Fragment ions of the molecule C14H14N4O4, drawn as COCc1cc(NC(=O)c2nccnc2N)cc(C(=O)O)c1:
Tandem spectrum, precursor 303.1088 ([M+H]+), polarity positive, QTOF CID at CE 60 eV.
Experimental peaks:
strong (>30%): 94.0412
medium (5-30%): 208.0748 199.0506 176.0314 173.0426 172.0623 168.0554 157.0502 157.0424 156.0441 155.0593 116.0489 114.0342 113.0384 77.0371 67.0299
CCS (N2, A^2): 205.5
